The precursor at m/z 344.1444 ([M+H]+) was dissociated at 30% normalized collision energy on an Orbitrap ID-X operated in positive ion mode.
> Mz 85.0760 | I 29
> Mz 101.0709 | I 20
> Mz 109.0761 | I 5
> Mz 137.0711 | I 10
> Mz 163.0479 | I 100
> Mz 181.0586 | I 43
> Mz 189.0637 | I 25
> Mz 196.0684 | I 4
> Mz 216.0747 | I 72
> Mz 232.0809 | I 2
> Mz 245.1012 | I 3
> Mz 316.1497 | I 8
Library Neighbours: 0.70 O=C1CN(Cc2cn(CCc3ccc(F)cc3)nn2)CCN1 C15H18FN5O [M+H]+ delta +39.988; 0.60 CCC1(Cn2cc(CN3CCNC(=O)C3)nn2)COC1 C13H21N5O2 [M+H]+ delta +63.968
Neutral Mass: 343.1368
Formula: C13H16F3N7O
Neutral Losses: CO (carbon monoxide) to 316.1497
Smiles: Cn1nc(Cn2cc(CN3CCNC(=O)C3)nn2)cc1C(F)(F)F
